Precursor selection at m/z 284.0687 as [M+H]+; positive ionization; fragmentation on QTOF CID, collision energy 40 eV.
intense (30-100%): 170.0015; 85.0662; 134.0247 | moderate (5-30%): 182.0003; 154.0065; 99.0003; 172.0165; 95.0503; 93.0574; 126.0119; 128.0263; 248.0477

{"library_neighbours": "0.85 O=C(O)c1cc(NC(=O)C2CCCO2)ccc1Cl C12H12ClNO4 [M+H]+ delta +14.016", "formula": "C13H14ClNO4", "smiles": "c1cc(Cl)c(C(=O)O)cc1NC(=O)C1CCC(C)O1", "name": "2-chloro-5-(5-methyloxolane-2-amido)benzoic acid"}
